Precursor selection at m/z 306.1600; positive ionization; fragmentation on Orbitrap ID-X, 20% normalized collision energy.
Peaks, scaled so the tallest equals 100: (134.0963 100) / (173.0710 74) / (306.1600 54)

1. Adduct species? [M+H]+
2. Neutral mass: 305.1528
3. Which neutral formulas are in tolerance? C19H19N3O (-0.3 ppm), C9H17F2N9O (+1.0 ppm), C11H21ClFN7 (-1.2 ppm), C12H16FN9 (+4.8 ppm), C8H22ClF2N7O (-5.0 ppm); 11 CHNOPSFCl formulas within 5 ppm
4. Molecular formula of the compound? C19H19N3O
5. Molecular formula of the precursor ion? C19H20N3O+
6. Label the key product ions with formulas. 173.0710 C10H9N2O+; 134.0963 C9H12N+
7. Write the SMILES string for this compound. Cc1cccc(N2CC(c3nc4ccccc4[nH]3)CC2=O)c1C
